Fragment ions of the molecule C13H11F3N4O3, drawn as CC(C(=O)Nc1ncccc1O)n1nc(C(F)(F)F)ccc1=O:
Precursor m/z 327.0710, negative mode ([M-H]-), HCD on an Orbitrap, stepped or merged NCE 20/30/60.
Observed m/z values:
S (over 30%): 135.019,149.009,163.012,191.043
M (5 to 30%): 41.998,109.040,114.999,178.061
